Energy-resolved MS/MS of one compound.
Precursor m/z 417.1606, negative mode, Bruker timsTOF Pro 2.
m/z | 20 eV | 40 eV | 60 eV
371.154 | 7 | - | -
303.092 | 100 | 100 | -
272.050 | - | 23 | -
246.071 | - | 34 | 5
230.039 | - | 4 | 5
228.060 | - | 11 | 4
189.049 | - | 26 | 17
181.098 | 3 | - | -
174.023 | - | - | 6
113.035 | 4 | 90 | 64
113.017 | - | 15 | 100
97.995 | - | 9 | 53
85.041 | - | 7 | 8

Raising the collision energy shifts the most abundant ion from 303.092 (C14H15N4O2S-) to 113.017 (C4H5N2S-).
ADDUCT: [M+HCOO]-
FRAGMENTS: 303.092 C14H15N4O2S-, 272.050 C13H10N3O2S-, 246.071 C12H12N3OS-, 228.060 C12H10N3S-, 189.049 C10H9N2S-, 113.035 C4H5N2O2-, 113.017 C4H5N2S-, 97.995 C3H2N2S-
FORMULA: C19H24N4O2S
SMILES: C=C(C)CCN(CC(=O)NC)C(=O)c1cccc(-n2ccnc2SC)c1
